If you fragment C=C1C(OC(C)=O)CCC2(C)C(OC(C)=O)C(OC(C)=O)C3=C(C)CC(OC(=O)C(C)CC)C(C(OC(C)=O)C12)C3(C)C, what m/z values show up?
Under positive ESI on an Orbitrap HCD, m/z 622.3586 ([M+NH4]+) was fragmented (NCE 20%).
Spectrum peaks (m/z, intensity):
{"productMz": [133.101, 161.096, 173.133, 207.117, 221.133, 253.195, 263.180, 281.191, 323.201, 341.212, 383.222, 443.243],
 "I": [23, 35, 7, 8, 12, 9, 100, 76, 33, 15, 23, 8],
 "ion": ["C10H13+", "C11H13O+", "C13H17+", "", "", "", "", "", "C22H27O2+", "C22H29O3+", "C24H31O4+", "C26H35O6+"]}
